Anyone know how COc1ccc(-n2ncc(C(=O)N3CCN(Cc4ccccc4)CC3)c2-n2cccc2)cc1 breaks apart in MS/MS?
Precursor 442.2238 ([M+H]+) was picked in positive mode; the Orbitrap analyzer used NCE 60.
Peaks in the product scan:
<5%	146.0600; 193.0610; 222.0666 [C13H8N3O+]
5-30%	195.0793; 238.0978 [C14H12N3O+]; 171.0555 [C10H7N2O+]; 199.0504 [C11H7N2O2+]; 91.0542 [C7H7+]; 211.0868
>30%	223.0743; 266.0927 [C15H12N3O2+]; 251.0692 [C14H9N3O2+]
